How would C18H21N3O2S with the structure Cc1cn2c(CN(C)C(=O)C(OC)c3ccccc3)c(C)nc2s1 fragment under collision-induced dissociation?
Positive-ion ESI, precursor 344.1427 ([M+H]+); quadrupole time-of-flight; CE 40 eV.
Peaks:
strong (>30%): 121.0654 165.0485 166.0564
medium (5-30%): 151.0329 194.0757 241.0803 344.1440
weak (<5%): 180.0596
Ion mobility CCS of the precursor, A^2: 177.9
